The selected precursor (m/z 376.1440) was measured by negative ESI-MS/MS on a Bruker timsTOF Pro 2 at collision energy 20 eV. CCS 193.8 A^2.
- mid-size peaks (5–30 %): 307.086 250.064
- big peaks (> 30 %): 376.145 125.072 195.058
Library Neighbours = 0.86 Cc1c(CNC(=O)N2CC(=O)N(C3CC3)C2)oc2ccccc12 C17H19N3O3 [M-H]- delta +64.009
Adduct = [M-H]-
Formula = C19H24ClN3O3
Fragments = 307.086 C15H16ClN2O3-; 250.064 C13H13ClNO2-; 195.058 C11H12ClO-; 125.072 C6H9N2O-
Smiles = O=C(NCC1(c2cccc(Cl)c2)CCOCC1)N1CC(=O)N(C2CC2)C1
